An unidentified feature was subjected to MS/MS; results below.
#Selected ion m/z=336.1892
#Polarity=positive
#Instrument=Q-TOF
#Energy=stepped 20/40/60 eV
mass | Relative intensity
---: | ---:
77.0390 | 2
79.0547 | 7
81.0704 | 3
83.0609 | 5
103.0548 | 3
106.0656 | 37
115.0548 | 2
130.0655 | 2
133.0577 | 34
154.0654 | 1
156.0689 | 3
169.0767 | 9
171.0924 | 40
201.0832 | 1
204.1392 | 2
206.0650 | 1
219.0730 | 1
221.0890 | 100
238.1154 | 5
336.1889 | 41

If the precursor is [M+H]+, then M = 336.1892 - 1.0073 = 335.1819 Da.
Accurate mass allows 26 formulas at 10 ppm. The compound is C18H23F2N3O (+3.0 ppm, 8 rings plus double bonds).
Interpreting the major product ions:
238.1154 C12H14F2N3+, loss of C6H10O
221.0890 C12H11F2N2+, loss of C6H13NO
133.0577 C5H7F2N2+, loss of C13H17NO
106.0656 C7H8N+, loss of C11H16F2N2O
83.0609 C4H7N2+, loss of C14H17F2NO
81.0704 C6H9+, loss of C12H15F2N3O
79.0547 C6H7+, loss of C12H17F2N3O
Which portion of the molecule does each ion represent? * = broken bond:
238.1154 *NC(Cc1nccn1C(F)F)c1ccccc1
221.0890 *C(Cc1nccn1C(F)F)c1ccccc1
133.0577 *Cc1nccn1C(F)F
106.0656 *NC(*)c1ccccc1
With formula C18H23F2N3O, the structure that explains the spectrum is CC(C)CCC(=O)NC(Cc1nccn1C(F)F)c1ccccc1.
